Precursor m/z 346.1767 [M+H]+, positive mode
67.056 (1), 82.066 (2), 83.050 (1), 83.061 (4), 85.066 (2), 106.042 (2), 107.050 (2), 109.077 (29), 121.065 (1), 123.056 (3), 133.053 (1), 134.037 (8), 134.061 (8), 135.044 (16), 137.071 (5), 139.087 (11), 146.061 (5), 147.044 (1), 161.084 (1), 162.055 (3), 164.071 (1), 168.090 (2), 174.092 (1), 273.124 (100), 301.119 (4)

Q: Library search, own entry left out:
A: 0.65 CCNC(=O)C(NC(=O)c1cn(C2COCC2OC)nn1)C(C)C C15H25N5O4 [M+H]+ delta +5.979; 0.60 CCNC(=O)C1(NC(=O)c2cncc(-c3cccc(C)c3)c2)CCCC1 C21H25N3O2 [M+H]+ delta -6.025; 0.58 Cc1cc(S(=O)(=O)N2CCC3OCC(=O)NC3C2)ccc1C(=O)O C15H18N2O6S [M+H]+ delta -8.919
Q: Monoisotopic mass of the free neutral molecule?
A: 345.1689
Q: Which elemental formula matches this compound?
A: C18H23N3O4
Q: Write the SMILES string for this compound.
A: CCNC(=O)c1cccc(C)c1OCc1nnc(C2CCCOC2)o1
Q: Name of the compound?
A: N-ethyl-3-methyl-2-{[5-(oxan-3-yl)-1,3,4-oxadiazol-2-yl]methoxy}benzamide
Q: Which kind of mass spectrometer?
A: Bruker timsTOF Pro 2
Q: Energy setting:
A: 40 eV
Q: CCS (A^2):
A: 183.8
